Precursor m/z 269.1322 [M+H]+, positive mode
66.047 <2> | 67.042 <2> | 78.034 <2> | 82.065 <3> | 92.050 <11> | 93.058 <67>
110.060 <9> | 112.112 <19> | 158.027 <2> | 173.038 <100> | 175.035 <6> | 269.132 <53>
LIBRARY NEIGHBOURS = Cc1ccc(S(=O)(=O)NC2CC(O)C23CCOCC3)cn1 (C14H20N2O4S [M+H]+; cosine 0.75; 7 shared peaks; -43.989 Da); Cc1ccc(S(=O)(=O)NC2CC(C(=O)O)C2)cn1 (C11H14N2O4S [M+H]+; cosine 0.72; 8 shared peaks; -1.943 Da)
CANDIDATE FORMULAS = C13H20N2O2S (+1.4 ppm), C12H22ClFO3 (+2.9 ppm), C11H25O3PS (-4.8 ppm), C12H25ClO2S (-5.4 ppm), C9H20N2O7 (-7.9 ppm); 19 CHNOPSFCl formulas within 10 ppm
FORMULA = C13H20N2O2S
PRECURSOR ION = C13H21N2O2S+
FRAGMENTS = 173.038 C6H9N2O2S+, 112.112 C7H14N+, 93.058 C6H7N+
NAME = N-(2-ethylcyclopentyl)-6-methylpyridine-3-sulfonamide
SMILES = CCC1CCCC1NS(=O)(=O)c1ccc(C)nc1
INSTRUMENT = Bruker timsTOF Pro 2
COLLISION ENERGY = stepped 20/40/60 eV
CCS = 165.7
